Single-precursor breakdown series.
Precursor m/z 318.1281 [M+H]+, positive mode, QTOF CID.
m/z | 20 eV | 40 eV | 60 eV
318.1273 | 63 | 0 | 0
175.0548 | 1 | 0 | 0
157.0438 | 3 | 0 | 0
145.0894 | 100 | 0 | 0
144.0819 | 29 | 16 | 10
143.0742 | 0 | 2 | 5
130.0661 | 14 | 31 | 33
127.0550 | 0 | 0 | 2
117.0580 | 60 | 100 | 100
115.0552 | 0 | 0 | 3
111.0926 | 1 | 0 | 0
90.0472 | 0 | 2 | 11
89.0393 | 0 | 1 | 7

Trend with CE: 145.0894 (C10H11N+) dominant early, 117.0580 (C8H7N+) dominant late.
Fragment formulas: 145.0894 C10H11N+; 144.0819 C10H10N+; 130.0661 C9H8N+; 117.0580 C8H7N+; 90.0472 C7H6+
Predicted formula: C16H19N3O2S
Proposed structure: CC(C)c1nc(S(=O)(=O)N2CC3(CC3)c3ccccc32)c[nH]1
